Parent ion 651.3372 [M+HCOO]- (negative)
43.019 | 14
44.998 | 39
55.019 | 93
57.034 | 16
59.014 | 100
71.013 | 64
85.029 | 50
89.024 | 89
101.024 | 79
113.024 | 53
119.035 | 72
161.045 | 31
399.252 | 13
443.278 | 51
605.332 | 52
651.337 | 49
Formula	C33H50O10
Neutral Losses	CH2O2 (formic acid from the adduct) to 605.332
Diagnostic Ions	113.024 = hexuronic-acid or hexose ring fragment, 59.014 = acetate or sugar cross-ring ion
Class	Lipids and lipid-like molecules > Steroids and steroid derivatives > Steroidal glycosides
Np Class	Terpenoids; Steroids; Ergostane steroids
Smiles	C=C(CCC1=C(C)C2C(CC3C4CC=C5CC(O)CC(O)C5(C)C4C(O)CC32C)O1)COC1OC(CO)C(O)C(O)C1O
Name	(1beta,3beta,9xi,11alpha,14xi)-1,3,11-Trihydroxyfurosta-5,20(22),25-trien-27-yl beta-D-glucopyranoside
Main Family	Ranunculaceae
Instrument	Orbitrap ID-X, MSn scans merged into one pseudo-MS2
Collision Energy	stepped or merged NCE 20/30/40/60
